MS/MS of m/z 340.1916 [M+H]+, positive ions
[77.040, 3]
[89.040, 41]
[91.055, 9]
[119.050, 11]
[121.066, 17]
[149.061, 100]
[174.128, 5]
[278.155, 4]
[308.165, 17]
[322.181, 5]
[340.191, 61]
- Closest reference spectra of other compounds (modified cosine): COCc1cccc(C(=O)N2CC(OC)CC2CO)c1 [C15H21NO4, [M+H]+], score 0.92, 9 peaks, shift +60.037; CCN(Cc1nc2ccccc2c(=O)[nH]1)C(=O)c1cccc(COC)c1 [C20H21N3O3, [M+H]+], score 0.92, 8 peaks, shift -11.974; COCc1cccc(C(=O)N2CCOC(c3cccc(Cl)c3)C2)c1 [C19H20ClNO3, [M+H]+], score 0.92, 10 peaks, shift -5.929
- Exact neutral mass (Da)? 339.1834
- Composition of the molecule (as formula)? C21H25NO3
- Precursor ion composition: C21H26NO3+
- Substructure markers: 91.055 = benzyl/tropylium; 77.040 = phenyl
- In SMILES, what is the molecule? c1ccccc1C1CCN(C(=O)c2cccc(COC)c2)CC1CO
- Library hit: [(3R,4R)-1-[3-(methoxymethyl)benzoyl]-4-phenylpiperidin-3-yl]methanol
- Which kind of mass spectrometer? Bruker timsTOF Pro 2
- Which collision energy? stepped 20/40/60 eV
- CCS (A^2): 184.9
